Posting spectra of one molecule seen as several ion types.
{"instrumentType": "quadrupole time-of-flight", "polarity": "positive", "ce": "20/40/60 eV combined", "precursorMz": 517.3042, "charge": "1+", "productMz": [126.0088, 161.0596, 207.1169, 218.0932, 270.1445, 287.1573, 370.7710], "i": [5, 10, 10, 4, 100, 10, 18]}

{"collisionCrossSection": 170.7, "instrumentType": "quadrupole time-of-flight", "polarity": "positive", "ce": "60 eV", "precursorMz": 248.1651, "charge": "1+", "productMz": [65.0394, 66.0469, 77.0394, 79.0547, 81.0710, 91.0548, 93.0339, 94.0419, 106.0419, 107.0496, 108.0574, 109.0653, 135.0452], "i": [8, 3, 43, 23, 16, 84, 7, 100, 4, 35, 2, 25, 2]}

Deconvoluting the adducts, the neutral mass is 247.1575 from 517.3042 as [2M+Na]+; 247.1578 from 248.1651 as [M+H]+.
Q: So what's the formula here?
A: C15H21NO2
Q: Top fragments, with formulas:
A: from the [2M+Na]+ precursor, 270.1445 C15H21NNaO2+, 161.0596 C10H9O2+
Q: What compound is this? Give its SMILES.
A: Cc1ccc(C(N)=O)cc1OCCC1CCCC1
Q: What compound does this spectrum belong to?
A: 3-(2-cyclopentylethoxy)-4-methylbenzamide
